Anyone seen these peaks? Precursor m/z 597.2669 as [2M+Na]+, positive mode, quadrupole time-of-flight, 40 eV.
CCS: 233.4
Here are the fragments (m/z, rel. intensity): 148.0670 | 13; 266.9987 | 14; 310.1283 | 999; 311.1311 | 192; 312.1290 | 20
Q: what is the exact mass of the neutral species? 287.1382
State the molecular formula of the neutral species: C14H17N5O2
What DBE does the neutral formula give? 9
